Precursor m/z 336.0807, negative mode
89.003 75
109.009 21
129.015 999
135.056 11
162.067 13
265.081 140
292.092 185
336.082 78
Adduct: [M-H]-
Candidate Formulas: C15H13F2N3O4 (+1.7 ppm), C20H16ClNO2 (+3.0 ppm), C9H22F2N3O2PS2 (+6.1 ppm), C15H16ClF4NO (+6.9 ppm); 84 CHNOPSFCl formulas within 10 ppm
Formula: C15H13F2N3O4
Precursor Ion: C15H12F2N3O4-
Fragments: 292.092 C14H12F2N3O2-, 129.015 C6H3F2O-, 89.003 C6HO-
Smiles: O=C(O)c1cc(C(=O)N2CCC(Oc3cc(F)cc(F)c3)C2)n[nH]1
Instrument: Bruker timsTOF Pro 2
Collision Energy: 20/40/60 eV combined
Ccs: 180.6
